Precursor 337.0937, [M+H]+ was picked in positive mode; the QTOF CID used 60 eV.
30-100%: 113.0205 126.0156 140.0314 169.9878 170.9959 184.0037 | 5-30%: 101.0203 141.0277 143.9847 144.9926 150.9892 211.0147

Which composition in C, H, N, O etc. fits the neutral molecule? C15H14F2N4OS. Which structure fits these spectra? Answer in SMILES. c1c(F)cc(F)cc1Nc1nc(C(=O)NCC(C)(C)C#N)cs1. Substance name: N-(2-cyano-2,2-dimethylethyl)-2-[(3,5-difluorophenyl)amino]-1,3-thiazole-4-carboxamide.
